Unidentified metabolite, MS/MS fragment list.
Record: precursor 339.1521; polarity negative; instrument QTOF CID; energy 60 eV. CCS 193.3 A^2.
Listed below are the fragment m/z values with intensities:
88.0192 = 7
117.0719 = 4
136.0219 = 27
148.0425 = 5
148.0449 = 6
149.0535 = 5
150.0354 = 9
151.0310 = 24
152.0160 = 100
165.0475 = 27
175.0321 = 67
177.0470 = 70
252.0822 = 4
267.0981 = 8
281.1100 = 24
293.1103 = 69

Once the [M-H]- adduct is accounted for, M = 339.1521 + 1.0073 = 340.1594 Da.
Searched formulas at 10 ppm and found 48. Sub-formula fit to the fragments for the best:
C17H22F2N2O3 -1.4 ppm, 69%
C20H21FN2O2 +2.0 ppm, 96%
C15H22ClFN6 +4.5 ppm, 68%
Selected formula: C20H21FN2O2 (error +2.0 ppm, RDBE 11).
Fragment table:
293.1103 C18H14FN2O-, loss of C2H6O
281.1100 C17H14FN2O-, loss of C3H6O
177.0470 C9H6FN2O-, loss of C11H14O
175.0321 C9H4FN2O-, loss of C11H16O
165.0475 C8H6FN2O-, loss of C12H14O
151.0310 C7H4FN2O-, loss of C13H16O
148.0449 C8H5FN2-, loss of C12H15O2
136.0219 C7H3FNO-, loss of C13H17NO
88.0192 C6H2N-, loss of C14H18FNO2
Proposed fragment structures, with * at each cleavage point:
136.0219 *C(=O)Nc1cc(*)cc(F)c1
Everything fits c1c(F)cc(NC(=O)c2ccc3c(c2)CCC3)cc1N1CCOCC1, a C20H21FN2O2 molecule.
